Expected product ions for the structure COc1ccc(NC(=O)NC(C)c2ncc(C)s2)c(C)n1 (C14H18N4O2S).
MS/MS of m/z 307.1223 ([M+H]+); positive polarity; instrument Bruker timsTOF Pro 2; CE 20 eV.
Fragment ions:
30-100% | 165.0663 [C8H9N2O2+] 126.0375 [C6H8NS+]
5-30% | 143.0643 [C6H11N2S+]
0-5% | 139.0871 [C7H11N2O+] 169.0433 [C7H9N2OS+]
